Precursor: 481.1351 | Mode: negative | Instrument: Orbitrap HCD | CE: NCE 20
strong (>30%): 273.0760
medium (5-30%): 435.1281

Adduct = [M+HCOO]-
Neutral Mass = 436.1369
Candidate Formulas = C21H24O10 (-0.1 ppm), C13H25ClF3N6O3P (+0.6 ppm), C20H27F3O3S2 (+3.5 ppm); 125 CHNOPSFCl formulas within 5 ppm
Formula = C21H24O10
Precursor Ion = C22H25O12-
Smiles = O=C(CCc1ccc(O)cc1)c1c(O)cc(O)cc1OC1OC(CO)C(O)C(O)C1O
Name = Phlorizin
Reported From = Malus pumila, Malus domestica, Punica granatum, Pieris japonica and others
